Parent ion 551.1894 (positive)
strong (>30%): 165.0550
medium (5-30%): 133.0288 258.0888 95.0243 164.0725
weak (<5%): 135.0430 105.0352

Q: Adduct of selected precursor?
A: [2M+H]+
Q: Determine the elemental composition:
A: C13H13N3O4
Q: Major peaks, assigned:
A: 258.0888 C13H12N3O3+, 165.0550 C9H9O3+, 164.0725 C9H10NO2+, 133.0288 C8H5O2+, 95.0243 C4H3N2O+
Q: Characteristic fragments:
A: 135.0430 = methylenedioxybenzyl or methoxybenzoyl
Q: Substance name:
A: 2-methoxy-5-{[(1H-pyrazol-4-yl)formamido]methyl}benzoic acid
Q: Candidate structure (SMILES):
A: COc1ccc(CNC(=O)c2cn[nH]c2)cc1C(=O)O
Q: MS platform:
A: Bruker timsTOF Pro 2
Q: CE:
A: 60 eV
Q: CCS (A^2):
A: 231.6
